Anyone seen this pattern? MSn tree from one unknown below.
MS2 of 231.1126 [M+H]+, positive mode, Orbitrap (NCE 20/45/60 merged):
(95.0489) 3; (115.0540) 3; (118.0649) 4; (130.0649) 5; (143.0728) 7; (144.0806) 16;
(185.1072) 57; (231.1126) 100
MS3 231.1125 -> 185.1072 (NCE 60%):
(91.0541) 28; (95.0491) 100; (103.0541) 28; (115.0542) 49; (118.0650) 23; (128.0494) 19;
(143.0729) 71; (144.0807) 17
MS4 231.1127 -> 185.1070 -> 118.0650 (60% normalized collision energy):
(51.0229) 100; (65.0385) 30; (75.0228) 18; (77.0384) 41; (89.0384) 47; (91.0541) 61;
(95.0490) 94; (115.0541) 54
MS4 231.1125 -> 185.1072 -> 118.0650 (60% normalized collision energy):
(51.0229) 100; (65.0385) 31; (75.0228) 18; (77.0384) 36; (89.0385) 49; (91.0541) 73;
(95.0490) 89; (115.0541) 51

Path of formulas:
C13H15N2O2+ -(CH2O2)-> C12H13N2+
Based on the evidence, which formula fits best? C13H14N2O2
Annotation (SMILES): Cc1nn(-c2ccccc2)c(C)c1CC(=O)O
